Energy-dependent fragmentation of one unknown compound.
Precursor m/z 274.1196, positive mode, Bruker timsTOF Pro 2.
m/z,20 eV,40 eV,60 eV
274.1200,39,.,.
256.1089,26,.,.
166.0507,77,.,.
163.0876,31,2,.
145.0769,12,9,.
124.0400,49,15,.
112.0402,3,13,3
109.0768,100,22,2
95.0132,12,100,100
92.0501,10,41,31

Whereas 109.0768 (C6H9N2+) is the most intense fragment under gentle conditions, 95.0132 (C5H3O2+) prevails under harsh ones.
Which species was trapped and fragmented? [M+H]+
Write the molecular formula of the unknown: C14H15N3O3
Connectivity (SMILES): O=C(CCNC(=O)c1ccco1)NCc1ccccn1
